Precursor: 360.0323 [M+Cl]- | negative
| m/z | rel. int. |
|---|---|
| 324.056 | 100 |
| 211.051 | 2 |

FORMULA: C15H11N5O2S
FRAGMENTS: 324.056 C15H10N5O2S-
SMILES: Cc1nnc2sc(-c3ccc(NC(=O)c4ccco4)cc3)nn12
NAME: N-[4-(3-methyl[1,2,4]triazolo[3,4-b][1,3,4]thiadiazol-6-yl)phenyl]-2-furamide
INSTRUMENT: Orbitrap ID-X
COLLISION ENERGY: NCE 20%
